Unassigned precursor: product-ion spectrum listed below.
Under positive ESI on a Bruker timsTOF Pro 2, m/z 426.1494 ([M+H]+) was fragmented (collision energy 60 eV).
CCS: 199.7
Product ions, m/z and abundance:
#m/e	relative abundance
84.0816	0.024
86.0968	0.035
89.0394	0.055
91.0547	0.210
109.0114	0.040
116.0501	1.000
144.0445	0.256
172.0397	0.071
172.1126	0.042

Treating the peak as [M+H]+ leaves a neutral of 426.1494 - 1.0073 = 425.1421 Da.
We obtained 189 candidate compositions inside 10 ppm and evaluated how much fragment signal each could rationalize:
C15H20F5N7S 0.0 ppm, 100%
C23H19N7S -0.3 ppm, 100%
C17H18F3N7O3 -0.5 ppm, 100%
C15H23N9O2S2 +1.2 ppm, 100%
C22H23N3O4S +2.8 ppm, 100%
On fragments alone C22H23N3O4S and C23H19N7S are a draw. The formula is C22H23N3O4S (+2.8 ppm, RDBE 13).
Fragment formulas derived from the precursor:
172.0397 C10H6NO2+, loss of C12H18N2O2S
144.0445 C9H6NO+, loss of C13H18N2O3S
116.0501 C8H6N+, loss of C14H18N2O4S
91.0547 C7H7+, loss of C15H17N3O4S; benzyl/tropylium
89.0394 C7H5+, loss of C15H19N3O4S
Which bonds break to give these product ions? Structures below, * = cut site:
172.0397 *C(=O)c1cc(O)nc2ccccc12
144.0445 *c1cc(O)nc2ccccc12
91.0547 *Cc1ccccc1*
89.0394 *Cc1ccccc1*
Conclusion: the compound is O=C(NCc1ccccc1S(=O)(=O)N1CCCCC1)c1cc(O)nc2ccccc12, formula C22H23N3O4S.
